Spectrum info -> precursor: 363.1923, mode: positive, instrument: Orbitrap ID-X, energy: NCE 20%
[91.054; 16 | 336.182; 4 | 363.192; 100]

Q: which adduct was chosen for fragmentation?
[M+H]+
Give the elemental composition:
C20H22N6O
Main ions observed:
91.054 C7H7+
Q: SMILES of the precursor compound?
O=C1CC(CNc2ncnc3c2ncn3C2CC2)CN1Cc1ccccc1
Annotated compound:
1-benzyl-4-{[(9-cyclopropyl-9H-purin-6-yl)amino]methyl}pyrrolidin-2-one
